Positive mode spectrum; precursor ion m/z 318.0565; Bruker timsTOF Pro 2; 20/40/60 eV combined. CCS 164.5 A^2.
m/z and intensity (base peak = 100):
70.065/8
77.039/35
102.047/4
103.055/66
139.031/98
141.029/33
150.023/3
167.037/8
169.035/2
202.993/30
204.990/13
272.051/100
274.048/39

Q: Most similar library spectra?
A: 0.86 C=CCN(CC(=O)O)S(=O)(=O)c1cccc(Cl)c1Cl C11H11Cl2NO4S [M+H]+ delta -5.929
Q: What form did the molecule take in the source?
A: [M+H]+
Q: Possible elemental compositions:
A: C13H16ClNO4S (+1.2 ppm), C14H9ClFN5O (+4.0 ppm), C12H13F2N3OS2 (+7.6 ppm), C9H9ClF5N5 (+8.1 ppm); 73 CHNOPSFCl formulas within 10 ppm
Q: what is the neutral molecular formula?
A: C13H16ClNO4S
Q: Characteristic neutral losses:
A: CH2O2 (formic acid (or H2O + CO)) to 272.051
Q: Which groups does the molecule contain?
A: carboxylic acid; sulfonamide; benzene ring; pyrrolidine; aryl chloride
Q: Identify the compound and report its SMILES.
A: Cc1cc(S(=O)(=O)N2CCCC2C(=O)O)c(C)cc1Cl
